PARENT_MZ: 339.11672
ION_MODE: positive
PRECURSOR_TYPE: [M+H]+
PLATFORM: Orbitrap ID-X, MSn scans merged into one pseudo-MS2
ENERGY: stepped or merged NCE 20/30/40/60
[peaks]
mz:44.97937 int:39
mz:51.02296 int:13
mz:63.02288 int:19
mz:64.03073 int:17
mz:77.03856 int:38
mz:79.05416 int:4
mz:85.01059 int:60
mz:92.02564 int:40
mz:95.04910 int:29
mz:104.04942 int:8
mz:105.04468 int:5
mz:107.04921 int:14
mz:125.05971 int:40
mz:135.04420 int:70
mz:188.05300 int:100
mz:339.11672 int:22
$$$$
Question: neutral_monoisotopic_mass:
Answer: 338.1089
Question: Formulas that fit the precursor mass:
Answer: C10H20FN6O2PS (+1.3 ppm), C19H18N2O2S (+1.6 ppm), C9H22ClF2N4O3P (+2.5 ppm), C14H19ClN6S (+4.1 ppm); 40 CHNOPSFCl formulas within 5 ppm
Question: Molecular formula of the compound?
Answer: C19H18N2O2S
Question: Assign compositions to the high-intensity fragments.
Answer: 188.05300 C11H10NS+, 135.04420 C8H7O2+, 107.04921 C7H7O+, 95.04910 C6H7O+, 92.02564 C6H4O+, 77.03856 C6H5+, 64.03073 C5H4+, 63.02288 C5H3+
Question: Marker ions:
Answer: 135.04420 = methylenedioxybenzyl or methoxybenzoyl, 77.03856 = phenyl
Question: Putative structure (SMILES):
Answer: c1cc(OC)cc(C(=O)NCCc2csc(-c3ccccc3)n2)c1
